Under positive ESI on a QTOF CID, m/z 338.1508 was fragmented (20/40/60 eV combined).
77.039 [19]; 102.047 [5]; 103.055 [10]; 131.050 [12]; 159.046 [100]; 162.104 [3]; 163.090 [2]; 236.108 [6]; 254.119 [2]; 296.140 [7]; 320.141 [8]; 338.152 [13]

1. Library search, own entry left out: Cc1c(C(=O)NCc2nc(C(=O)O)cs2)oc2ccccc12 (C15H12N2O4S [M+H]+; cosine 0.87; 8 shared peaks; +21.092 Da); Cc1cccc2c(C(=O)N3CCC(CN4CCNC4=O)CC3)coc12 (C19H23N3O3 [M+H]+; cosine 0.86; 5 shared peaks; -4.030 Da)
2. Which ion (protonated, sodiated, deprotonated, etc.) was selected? [M+H]+
3. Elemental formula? C19H19N3O3
4. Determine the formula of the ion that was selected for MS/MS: C19H20N3O3+
5. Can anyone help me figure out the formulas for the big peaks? 320.141 C19H18N3O2+, 159.046 C10H7O2+, 131.050 C9H7O+, 103.055 C8H7+, 77.039 C6H5+
6. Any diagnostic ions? 77.039 = phenyl
7. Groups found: amide, alcohol, benzene ring, pyrrolidine, alkyne
8. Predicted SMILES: Cc1nnc(C23CCC2CCN3C(=O)c2cccc(C#CCO)c2)o1
